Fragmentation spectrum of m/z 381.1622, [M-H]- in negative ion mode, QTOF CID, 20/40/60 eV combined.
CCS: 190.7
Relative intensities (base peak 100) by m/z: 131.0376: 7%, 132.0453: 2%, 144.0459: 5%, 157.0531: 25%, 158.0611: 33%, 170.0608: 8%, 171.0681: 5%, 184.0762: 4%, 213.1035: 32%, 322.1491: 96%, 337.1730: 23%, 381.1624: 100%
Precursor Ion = C22H22FN2O3-
Neutral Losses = CO2 (carbon dioxide) to 337.1730
Formula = C22H23FN2O3
Groups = carboxylic acid; methoxy; tertiary amine; benzene ring; indole; piperidine; aryl fluoride
Smiles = COc1ccc2[nH]cc(C3CCN(Cc4ccc(C(=O)O)cc4F)CC3)c2c1
